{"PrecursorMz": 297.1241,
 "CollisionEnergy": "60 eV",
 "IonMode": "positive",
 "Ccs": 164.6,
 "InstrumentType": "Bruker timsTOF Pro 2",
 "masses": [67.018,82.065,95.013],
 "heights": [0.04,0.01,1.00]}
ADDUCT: [M+H]+
FORMULA: C17H16N2O3
SMILES: O=C(c1ccoc1)N1CCC(c2nc3ccccc3o2)CC1
